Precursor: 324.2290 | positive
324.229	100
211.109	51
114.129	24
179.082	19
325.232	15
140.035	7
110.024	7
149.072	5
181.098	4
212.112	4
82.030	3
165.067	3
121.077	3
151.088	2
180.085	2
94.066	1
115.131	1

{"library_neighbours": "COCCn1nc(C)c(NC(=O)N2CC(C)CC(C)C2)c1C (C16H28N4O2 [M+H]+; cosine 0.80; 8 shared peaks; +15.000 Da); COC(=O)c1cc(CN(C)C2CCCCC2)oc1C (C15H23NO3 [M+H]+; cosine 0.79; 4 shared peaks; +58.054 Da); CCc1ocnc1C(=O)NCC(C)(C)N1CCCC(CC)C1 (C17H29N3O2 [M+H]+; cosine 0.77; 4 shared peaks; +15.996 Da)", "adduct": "[M+H]+", "candidate_formulas": "C17H29N3O3 (+2.6 ppm), C16H34ClNO3 (-3.1 ppm), C12H30ClN7O (+5.2 ppm), C17H29F4N (-5.8 ppm); 15 CHNOPSFCl formulas within 10 ppm", "formula": "C17H29N3O3", "fragments": "211.109 C10H15N2O3+, 179.082 C9H11N2O2+, 114.129 C7H16N+", "smiles": "CCC1CCCN(C(C)(C)CNC(=O)c2conc2COC)C1", "instrument": "Bruker timsTOF Pro 2", "collision_energy": "20/40/60 eV combined", "ccs": "177.6"}
